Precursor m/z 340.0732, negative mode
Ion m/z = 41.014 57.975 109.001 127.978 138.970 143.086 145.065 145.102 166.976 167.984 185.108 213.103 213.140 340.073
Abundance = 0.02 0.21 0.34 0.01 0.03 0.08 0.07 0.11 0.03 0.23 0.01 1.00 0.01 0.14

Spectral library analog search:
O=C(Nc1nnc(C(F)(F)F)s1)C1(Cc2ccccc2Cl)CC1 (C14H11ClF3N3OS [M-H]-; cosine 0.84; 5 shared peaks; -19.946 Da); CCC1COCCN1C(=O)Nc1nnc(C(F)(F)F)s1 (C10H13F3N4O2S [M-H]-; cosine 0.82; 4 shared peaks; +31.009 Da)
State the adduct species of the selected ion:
[M-H]-
Possible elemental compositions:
C14H16ClF4NO2 (-0.3 ppm), C15H14F3N3OS (-1.4 ppm), C11H21FN3O2PS2 (+2.3 ppm), C11H17ClF5NO3 (-3.6 ppm); 46 CHNOPSFCl formulas within 5 ppm
What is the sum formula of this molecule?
C15H14F3N3OS
Interpreted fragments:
167.984 C3HF3N3S-, 145.102 C11H13-, 143.086 C11H11-
Substructures:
amide; benzene ring; trifluoromethyl
Output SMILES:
c1(C(F)(F)F)nnc(NC(=O)C2(c3cc(C)cc(C)c3)CC2)s1
Identified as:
1-(3,5-dimethylphenyl)-N-[5-(trifluoromethyl)-1,3,4-thiadiazol-2-yl]cyclopropane-1-carboxamide
Instrument:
Orbitrap ID-X
Which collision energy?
45% (normalized)
